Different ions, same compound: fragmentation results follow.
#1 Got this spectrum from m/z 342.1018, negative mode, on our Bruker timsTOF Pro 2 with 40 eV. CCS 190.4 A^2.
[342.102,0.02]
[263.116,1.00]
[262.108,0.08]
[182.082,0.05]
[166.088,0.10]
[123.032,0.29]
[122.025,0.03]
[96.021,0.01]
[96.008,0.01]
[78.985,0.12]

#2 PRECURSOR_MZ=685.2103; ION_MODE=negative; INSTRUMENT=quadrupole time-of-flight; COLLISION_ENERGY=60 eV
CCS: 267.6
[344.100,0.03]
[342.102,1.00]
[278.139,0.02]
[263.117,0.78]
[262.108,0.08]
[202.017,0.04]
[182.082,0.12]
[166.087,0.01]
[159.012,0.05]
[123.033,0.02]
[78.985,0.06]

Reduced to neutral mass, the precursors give 343.1091 from 342.1018 as [M-H]-; 343.1088 from 685.2103 as [2M-H]-.
Question: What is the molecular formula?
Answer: C15H21NO6S
Question: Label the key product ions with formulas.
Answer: from the [M-H]- precursor, 263.116 C14H17NO4-, 262.108 C14H16NO4-, 166.088 C9H12NO2-, 123.032 C6H5NO2-, 78.985 CH3O2S-
Question: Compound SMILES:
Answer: CC1(NC(=O)c2ccc(CS(C)(=O)=O)o2)CCCCC1C(=O)O
